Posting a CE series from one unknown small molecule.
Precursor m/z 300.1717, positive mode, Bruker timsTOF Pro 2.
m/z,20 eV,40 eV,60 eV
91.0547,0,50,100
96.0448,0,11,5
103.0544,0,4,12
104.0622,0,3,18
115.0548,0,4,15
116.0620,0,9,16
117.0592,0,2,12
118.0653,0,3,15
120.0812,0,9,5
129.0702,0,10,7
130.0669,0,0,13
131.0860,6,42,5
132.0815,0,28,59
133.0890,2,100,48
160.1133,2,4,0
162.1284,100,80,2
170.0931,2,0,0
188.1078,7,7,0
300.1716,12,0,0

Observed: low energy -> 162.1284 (C11H16N+) base peak; high energy -> 91.0547 (C7H7+) base peak.
ADDUCT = [M+H]+
FRAGMENTS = 162.1284 C11H16N+, 133.0890 C9H11N+, 132.0815 C9H10N+, 131.0860 C10H11+, 130.0669 C9H8N+, 129.0702 C10H9+, 116.0620 C9H8+, 115.0548 C9H7+
FORMULA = C17H21N3O2
SMILES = Cc1cc(CNC(=O)N(C)CC2(c3ccccc3)CC2)on1
